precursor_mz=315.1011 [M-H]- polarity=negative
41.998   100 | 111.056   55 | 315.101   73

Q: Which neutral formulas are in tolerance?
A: C16H17ClN4O (-2.3 ppm), C13H26ClFOS2 (-4.4 ppm), C13H17F5O3 (-4.5 ppm), C11H19F3N2O3S (+4.8 ppm); 32 CHNOPSFCl formulas within 5 ppm
Q: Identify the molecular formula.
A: C16H17ClN4O
Q: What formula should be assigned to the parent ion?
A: C16H16ClN4O-
Q: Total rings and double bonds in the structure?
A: 10
Q: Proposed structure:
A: O=C(NCc1ccc(Cl)cc1)NC1CN(c2ccccn2)C1
Q: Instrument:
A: Orbitrap ID-X
Q: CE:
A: stepped or merged NCE 20/30/60
